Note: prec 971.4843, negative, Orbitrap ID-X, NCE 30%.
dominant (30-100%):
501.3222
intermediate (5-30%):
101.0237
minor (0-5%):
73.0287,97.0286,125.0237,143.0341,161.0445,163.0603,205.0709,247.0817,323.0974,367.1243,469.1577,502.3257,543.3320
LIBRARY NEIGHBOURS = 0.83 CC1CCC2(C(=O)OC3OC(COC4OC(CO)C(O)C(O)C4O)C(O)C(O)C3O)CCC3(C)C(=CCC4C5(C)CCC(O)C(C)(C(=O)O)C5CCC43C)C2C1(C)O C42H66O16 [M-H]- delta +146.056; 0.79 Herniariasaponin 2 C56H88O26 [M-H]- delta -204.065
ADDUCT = [M-H]-
FORMULA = C48H76O20
PRECURSOR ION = C48H75O20-
NP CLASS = Terpenoids / Triterpenoids
SMILES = C=C(C)C1CCC2(C(=O)OC3OC(COC4OC(CO)C(OC5OC(C)C(O)C(O)C5O)C(O)C4O)C(O)C(O)C3O)CCC3(C)C(CC(O)C4C5(C)C(CC(=O)O)OC(C)(C)C5CCC43C)C12
NAME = Isochiisanoside
MAIN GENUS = Eleutherococcus
